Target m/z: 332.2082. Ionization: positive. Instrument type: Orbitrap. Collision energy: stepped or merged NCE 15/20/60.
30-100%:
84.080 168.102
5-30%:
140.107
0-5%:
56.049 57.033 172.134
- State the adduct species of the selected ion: [M+H]+
- Formula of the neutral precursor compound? C17H25N5O2
- Resolved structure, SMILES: CCC(=O)N1CCCCC1C(=O)N1CCN(c2ncccn2)CC1
